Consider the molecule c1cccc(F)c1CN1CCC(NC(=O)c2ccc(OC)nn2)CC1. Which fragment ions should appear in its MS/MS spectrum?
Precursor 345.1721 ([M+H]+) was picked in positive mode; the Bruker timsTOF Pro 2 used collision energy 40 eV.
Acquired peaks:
big peaks (30-100%) | 109.045
mid-size peaks (5-30%) | 192.119
small peaks (0-5%) | 83.029 / 235.125
